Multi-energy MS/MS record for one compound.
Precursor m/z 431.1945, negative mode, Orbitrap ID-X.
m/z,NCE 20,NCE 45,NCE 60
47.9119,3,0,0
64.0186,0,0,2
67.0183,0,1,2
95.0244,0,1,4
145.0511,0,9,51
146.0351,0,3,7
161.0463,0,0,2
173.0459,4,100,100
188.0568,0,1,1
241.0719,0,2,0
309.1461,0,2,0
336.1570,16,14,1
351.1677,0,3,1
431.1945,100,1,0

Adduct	[M-H]-
Fragments	336.1570 C17H18N7O-
Formula	C22H24N8O2
Smiles	c1ccc(CNc2ccc3nnc(CCC(=O)N4CCN(c5ccccn5)CC4)n3n2)o1
